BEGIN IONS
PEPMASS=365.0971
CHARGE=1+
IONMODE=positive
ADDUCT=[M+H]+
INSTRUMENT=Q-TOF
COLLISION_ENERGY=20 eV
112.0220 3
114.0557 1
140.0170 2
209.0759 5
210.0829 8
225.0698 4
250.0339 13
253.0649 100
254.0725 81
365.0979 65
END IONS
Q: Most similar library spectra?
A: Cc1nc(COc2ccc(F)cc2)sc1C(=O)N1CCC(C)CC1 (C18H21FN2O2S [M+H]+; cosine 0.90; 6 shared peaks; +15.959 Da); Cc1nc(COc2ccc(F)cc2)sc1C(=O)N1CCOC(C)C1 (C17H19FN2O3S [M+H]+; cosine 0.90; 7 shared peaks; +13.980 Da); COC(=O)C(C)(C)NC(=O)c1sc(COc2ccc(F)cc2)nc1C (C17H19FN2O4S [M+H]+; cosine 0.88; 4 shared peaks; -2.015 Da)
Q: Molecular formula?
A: C17H17FN2O4S
Q: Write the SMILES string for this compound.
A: Cc1nc(COc2ccc(F)cc2)sc1C(=O)N1CCCC1C(=O)O
